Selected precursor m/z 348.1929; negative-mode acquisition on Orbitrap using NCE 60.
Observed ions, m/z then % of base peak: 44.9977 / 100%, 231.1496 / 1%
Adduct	[M+HCOO]-
Formula	C17H25N3O2
Smiles	NC(=O)CCN(Cc1ccccc1)C(=O)NC1CCCCC1
